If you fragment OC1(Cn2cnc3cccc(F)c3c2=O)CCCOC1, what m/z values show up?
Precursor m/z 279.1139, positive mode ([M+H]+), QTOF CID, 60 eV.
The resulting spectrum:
Intense (30-100%)	165.0466 / 148.0209 / 138.0357 / 110.0407 / 90.0344
Moderate (5-30%)	120.0248 / 147.0362 / 117.0453 / 83.0297 / 145.0407 / 100.0187
Faint (0-5%)	122.0406
Ion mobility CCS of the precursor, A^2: 159.6
